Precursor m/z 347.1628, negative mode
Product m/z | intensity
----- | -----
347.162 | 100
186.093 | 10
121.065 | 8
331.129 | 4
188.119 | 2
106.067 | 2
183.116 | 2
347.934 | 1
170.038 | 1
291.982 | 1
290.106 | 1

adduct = [M-H]-
neutral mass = 348.1699
candidate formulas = C19H20N6O (+0.6 ppm), C13H25ClF4N4 (-0.9 ppm), C16H21FN6O2 (-2.7 ppm), C13H22F2N6O3 (-5.9 ppm); 55 CHNOPSFCl formulas within 10 ppm
formula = C19H20N6O
fragments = 331.129 C18H15N6O-; 186.093 C12H12NO-; 121.065 C8H9O-
smiles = N#Cc1ccncc1C(=O)N1CC(c2nc(C3CC3)n[nH]2)C(C2CC2)C1
instrument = Bruker timsTOF Pro 2
collision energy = stepped 20/40/60 eV
ccs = 197.7
